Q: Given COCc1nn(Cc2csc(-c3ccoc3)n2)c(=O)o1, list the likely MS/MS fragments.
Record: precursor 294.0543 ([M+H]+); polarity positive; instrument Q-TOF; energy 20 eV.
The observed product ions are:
164.017: 100; 294.055: 44; 218.039: 10; 189.012: 10; 179.028: 5
